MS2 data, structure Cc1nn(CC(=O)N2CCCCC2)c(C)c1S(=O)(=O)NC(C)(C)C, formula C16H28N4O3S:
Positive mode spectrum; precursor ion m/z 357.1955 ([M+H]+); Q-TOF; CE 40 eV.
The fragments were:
112.076 100 C6H10NO+
238.101 30 C11H16N3OS+
127.033 28 C5H7N2S+
284.107 23 C12H18N3O3S+
84.081 21 C5H10N+
98.097 10 C6H12N+
126.092 10 C7H12NO+
69.070 10 C5H9+
